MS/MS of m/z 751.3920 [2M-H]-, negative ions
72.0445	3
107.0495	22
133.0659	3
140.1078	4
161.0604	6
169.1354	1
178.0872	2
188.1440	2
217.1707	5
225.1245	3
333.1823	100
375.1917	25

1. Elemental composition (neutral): C20H28N2O5
2. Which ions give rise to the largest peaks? 375.1917 C20H27N2O5-, 333.1823 C18H25N2O4-, 161.0604 C10H9O2-, 140.1078 C8H14NO-, 133.0659 C9H9O-, 107.0495 C7H7O-
3. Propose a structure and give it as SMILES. CC(=O)N(CC(=O)O)C1CCCN(C(=O)C(C)Oc2cccc(C)c2)CC1
4. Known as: 2-(N-{1-[2-(3-methylphenoxy)propanoyl]azepan-4-yl}acetamido)acetic acid
5. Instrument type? Bruker timsTOF Pro 2
6. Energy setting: 60 eV
7. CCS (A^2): 266.5
